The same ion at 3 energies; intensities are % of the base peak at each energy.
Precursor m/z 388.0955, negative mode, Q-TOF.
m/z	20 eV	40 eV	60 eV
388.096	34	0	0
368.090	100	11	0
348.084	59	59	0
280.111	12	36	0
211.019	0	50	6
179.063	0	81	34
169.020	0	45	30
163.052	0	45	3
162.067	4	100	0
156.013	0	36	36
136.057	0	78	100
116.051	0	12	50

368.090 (C16H16F2N3O3S-) dominates at low energy and 136.057 (C8H7FN-) at high energy.
{"adduct": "[M-H]-", "formula": "C16H18F3N3O3S", "smiles": "Cc1cc(C(=O)NCc2ccc(S(N)(=O)=O)cc2)c(C)n1CC(F)(F)F"}
